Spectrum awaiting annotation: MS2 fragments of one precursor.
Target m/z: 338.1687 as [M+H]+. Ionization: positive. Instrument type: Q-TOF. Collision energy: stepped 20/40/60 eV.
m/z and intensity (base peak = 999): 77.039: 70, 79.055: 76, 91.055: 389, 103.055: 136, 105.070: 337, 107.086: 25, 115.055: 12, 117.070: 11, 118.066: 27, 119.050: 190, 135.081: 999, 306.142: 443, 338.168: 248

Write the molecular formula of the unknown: C17H21F2N3O2
Structural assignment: COCc1ccc(CNc2nnc(C3CCC(F)(F)CC3)o2)cc1
